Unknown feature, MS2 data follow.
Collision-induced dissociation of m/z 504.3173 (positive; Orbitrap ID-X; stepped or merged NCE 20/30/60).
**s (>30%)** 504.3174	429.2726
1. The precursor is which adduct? [M]+
2. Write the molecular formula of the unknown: C24H40N8O4
3. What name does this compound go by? dipyridamole
4. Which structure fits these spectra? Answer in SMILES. OCCN(CCO)c1nc(N2CCCCC2)c2nc(N(CCO)CCO)nc(N3CCCCC3)c2n1
5. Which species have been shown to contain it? Prangos ferulacea
